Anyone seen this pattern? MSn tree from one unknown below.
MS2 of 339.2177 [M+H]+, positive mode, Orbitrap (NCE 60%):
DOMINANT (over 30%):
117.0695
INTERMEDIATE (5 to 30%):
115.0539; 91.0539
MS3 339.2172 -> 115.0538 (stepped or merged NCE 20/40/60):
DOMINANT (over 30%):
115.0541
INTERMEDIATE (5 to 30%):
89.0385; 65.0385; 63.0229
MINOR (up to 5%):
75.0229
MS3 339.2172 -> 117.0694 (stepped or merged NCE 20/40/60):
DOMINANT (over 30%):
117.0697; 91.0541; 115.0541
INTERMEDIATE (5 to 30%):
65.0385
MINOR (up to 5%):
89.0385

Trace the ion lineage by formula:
C20H27N4O+ -(C11H20N4O)-> C9H7+
C20H27N4O+ -(C11H18N4O)-> C9H9+
Formula: C20H26N4O
Smiles: C1CC(c2nncn2CCC)CCN1C(=O)C1(c2ccccc2)CC1
Name: 1-(1-PHENYLCYCLOPROPANECARBONYL)-4-(4-PROPYL-4H-1,2,4-TRIAZOL-3-YL)PIPERIDINE
